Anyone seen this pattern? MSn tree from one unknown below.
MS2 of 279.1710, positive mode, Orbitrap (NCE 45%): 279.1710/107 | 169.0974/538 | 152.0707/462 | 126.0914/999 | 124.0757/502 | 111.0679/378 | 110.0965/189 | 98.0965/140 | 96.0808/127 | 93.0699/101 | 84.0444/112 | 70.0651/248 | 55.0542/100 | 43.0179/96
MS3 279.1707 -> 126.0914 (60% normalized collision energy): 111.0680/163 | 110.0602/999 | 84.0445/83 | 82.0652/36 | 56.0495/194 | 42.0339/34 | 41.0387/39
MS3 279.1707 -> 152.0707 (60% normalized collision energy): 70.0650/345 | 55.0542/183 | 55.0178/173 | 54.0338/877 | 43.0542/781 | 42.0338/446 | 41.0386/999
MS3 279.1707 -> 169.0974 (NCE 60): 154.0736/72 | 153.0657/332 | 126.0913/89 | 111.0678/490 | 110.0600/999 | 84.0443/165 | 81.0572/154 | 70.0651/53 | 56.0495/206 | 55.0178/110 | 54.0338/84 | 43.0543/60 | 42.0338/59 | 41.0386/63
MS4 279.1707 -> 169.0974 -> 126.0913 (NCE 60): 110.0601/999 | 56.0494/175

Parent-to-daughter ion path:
C15H23N2O3+ -(C8H11NO2)-> C7H12NO+
C15H23N2O3+ -(C7H13NO)-> C8H10NO2+
C15H23N2O3+ -(C7H10O)-> C8H13N2O2+ -(CHNO)-> C7H12NO+
- Note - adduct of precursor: [M+H]+
- Elemental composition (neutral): C15H22N2O3
- Tentative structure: Cc1nc(C(C)C)oc1C(=O)NC1CCOC1C1CC1
